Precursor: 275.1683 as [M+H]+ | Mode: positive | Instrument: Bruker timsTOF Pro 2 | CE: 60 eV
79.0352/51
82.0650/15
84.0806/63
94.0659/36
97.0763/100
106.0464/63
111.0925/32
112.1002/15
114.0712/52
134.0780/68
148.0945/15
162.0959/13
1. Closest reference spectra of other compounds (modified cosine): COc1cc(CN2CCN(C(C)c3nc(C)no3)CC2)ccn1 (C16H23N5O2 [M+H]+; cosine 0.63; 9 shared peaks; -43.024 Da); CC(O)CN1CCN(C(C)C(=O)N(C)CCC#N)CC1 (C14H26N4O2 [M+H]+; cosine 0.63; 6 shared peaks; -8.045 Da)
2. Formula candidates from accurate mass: C14H24ClFN2 (-0.7 ppm), C12H20F2N4O (+1.8 ppm), C9H21F3N4O2 (-2.3 ppm), C14H26O3S (+2.8 ppm), C15H19FN4 (+6.0 ppm); 6 CHNOPSFCl formulas within 10 ppm
3. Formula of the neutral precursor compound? C12H20F2N4O
4. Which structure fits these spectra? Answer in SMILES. Cc1noc(C(C)N2CCN(CC(C)(F)F)CC2)n1
